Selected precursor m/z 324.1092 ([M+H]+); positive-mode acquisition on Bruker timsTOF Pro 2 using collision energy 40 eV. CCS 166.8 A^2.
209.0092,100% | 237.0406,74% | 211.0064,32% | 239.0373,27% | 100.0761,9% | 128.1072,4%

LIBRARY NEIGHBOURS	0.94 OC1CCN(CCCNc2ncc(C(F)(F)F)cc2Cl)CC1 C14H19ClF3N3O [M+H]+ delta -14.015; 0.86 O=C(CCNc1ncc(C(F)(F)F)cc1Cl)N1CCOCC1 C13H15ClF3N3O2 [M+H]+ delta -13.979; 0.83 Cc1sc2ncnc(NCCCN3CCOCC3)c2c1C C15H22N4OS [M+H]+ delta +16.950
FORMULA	C13H17ClF3N3O
DIAGNOSTIC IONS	100.0761 = methylene-morpholinium
SMILES	FC(F)(F)c1cnc(NCCCN2CCOCC2)c(Cl)c1
